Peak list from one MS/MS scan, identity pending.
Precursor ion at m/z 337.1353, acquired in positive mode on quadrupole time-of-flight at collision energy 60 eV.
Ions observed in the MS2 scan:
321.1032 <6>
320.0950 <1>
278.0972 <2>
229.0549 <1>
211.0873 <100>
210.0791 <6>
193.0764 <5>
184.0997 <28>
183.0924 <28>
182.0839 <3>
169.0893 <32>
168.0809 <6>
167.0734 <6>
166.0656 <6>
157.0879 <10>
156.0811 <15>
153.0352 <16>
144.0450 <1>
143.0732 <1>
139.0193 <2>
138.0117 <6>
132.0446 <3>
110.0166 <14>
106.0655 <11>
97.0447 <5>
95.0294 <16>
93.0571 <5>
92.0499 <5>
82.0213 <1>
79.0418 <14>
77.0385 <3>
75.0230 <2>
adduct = [M+H]+
precursor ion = C20H18FN2O2+
formula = C20H17FN2O2
smiles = COc1ccc(F)cc1C(=O)Nc1ccc(Cc2ccncc2)cc1
name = 5-fluoro-2-methoxy-N-{4-[(pyridin-4-yl)methyl]phenyl}benzamide
